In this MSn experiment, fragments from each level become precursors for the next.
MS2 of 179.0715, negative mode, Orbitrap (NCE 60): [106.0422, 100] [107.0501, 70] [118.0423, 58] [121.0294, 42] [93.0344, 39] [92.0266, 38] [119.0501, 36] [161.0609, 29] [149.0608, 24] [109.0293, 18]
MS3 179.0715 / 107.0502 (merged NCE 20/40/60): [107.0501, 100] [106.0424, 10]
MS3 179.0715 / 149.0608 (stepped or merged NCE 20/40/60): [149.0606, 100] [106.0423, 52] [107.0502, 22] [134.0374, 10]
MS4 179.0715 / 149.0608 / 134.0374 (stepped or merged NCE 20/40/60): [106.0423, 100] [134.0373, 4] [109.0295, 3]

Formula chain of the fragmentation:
C10H11O3-, minus C3H4O2 gives C7H7O-
C10H11O3-, minus CH2O gives C9H9O2-, minus CH3 gives C8H6O2-
Name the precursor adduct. [M-H]-. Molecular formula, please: C10H12O3. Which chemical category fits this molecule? Organooxygen compounds / Carbonyl compounds. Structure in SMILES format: CC(=O)c1ccc(O)c(CCO)c1.
